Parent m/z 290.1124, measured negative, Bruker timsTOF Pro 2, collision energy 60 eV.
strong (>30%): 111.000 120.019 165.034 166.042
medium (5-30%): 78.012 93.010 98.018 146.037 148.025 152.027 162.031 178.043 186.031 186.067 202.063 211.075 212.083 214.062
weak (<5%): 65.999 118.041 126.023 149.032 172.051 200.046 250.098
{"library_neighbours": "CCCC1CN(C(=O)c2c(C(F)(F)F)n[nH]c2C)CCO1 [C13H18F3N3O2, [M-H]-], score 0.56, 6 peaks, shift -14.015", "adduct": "[M-H]-", "formula": "C12H16F3N3O2", "fragments": "166.042 C7H5FN3O-, 148.025 C5H3F3N2-, 120.019 C5H2N3O-", "rdbe": "5", "groups": "amide; alcohol; piperidine; pyrazole; trifluoromethyl", "smiles": "c1(C)[nH]nc(C(F)(F)F)c1C(=O)N1CCCC(C)(O)C1"}
